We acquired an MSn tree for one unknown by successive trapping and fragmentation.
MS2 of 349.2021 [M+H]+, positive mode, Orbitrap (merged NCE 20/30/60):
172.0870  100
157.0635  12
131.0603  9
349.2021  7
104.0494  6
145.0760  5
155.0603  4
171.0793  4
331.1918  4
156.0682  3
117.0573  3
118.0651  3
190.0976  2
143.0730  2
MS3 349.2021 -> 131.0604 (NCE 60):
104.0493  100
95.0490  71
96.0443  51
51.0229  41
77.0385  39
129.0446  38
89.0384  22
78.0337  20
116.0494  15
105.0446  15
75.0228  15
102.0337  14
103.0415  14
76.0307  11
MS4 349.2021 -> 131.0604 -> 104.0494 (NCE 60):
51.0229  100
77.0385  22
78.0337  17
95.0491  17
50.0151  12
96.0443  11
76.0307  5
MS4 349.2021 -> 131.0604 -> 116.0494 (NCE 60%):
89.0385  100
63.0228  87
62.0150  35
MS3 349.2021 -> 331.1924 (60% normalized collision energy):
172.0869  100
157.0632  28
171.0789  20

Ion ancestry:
C21H25N4O+ -(H2O)-> C21H23N4+
FORMULA	C21H24N4O
SMILES	Cn1cc(CNCC2(O)CCCc3ccccc32)c(-c2ccncc2)n1
